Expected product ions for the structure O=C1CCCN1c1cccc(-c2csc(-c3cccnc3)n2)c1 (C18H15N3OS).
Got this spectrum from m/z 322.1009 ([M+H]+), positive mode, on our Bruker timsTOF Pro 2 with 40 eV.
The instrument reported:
(118.066,5%) (130.066,4%) (149.030,3%) (150.038,4%) (156.082,8%) (157.089,8%) (162.038,17%) (167.074,4%) (174.092,10%) (185.084,11%) (190.069,4%) (200.054,6%) (218.064,35%) (237.050,2%) (254.075,9%) (266.076,6%) (278.130,3%) (288.113,3%) (304.091,6%) (322.102,100%)
CCS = 174.0
